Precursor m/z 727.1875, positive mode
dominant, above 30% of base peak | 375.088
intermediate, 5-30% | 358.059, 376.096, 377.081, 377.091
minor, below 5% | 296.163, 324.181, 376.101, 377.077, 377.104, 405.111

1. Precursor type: [2M+Na]+
2. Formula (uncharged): C18H16N4O2S
3. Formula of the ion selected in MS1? C36H32N8NaO4S2+
4. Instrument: Bruker timsTOF Pro 2
5. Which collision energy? 40 eV
6. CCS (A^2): 259.5
